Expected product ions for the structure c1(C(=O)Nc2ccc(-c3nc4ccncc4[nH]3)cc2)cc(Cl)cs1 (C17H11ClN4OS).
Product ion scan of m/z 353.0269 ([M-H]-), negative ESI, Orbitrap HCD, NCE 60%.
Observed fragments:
235.0619 100 C13H7N4O-
116.9566 60 C4H2ClS-
208.0747 24 C12H8N4-
207.0668 12 C12H7N4-
181.0639 5
192.0560 4 C12H6N3-
80.9798 2 C4HS-
206.0594 2
